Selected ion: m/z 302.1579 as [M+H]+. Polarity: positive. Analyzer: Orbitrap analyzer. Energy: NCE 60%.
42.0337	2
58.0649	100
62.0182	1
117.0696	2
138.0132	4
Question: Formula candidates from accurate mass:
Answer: C15H24FNO2S (-1.8 ppm), C18H23NOS (+2.0 ppm), C9H24ClN5O4 (-3.5 ppm); 10 CHNOPSFCl formulas within 5 ppm
Question: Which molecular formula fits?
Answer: C18H23NOS
Question: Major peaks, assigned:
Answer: 138.0132 C7H6OS+; 58.0649 C3H8N+
Question: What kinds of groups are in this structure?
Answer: methoxy; tertiary amine; thioether; benzene ring
Question: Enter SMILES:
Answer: COc1ccccc1SC(CCN(C)C)c1ccccc1
